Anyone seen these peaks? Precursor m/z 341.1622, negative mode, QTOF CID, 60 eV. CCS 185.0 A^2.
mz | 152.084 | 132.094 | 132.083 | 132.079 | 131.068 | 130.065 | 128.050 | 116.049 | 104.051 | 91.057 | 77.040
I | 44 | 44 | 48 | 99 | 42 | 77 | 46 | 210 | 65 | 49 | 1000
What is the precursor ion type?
[M-H]-
Monoisotopic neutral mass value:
342.1692
Candidate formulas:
C17H30Cl2F2 (+0.6 ppm), C18H22N4O3 (+0.8 ppm), C16H27N2O4P (-4.0 ppm), C11H27N4O6P (+7.8 ppm), C16H29F3S2 (+9.3 ppm); 49 CHNOPSFCl formulas within 10 ppm
Which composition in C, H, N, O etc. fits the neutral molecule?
C18H22N4O3
What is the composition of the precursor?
C18H21N4O3-
Which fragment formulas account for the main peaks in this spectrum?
152.084 C7H10N3O-; 132.083 C9H10N-; 130.065 C9H8N-; 128.050 C9H6N-; 116.049 C8H6N-; 104.051 C7H6N-; 91.057 C7H7-; 77.040 C6H5-
Anyone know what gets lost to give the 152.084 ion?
C11H11NO2
Compound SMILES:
Cn1cc(CCNC(=O)C2COCC(=O)N2Cc2ccccc2)cn1
Compound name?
4-benzyl-N-[2-(1-methyl-1H-pyrazol-4-yl)ethyl]-5-oxomorpholine-3-carboxamide
